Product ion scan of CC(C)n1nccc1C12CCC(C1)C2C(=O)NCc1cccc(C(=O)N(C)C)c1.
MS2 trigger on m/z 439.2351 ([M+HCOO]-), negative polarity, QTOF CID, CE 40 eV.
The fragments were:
strong (>30%): 189.1399 [C12H17N2-] 393.2317 [C23H29N4O2-]
medium (5-30%): 146.0838 147.0923 [C9H11N2-] 351.1829 [C20H23N4O2-]
weak (<5%): 175.0868 [C10H11N2O-] 219.1135 [C12H15N2O2-]
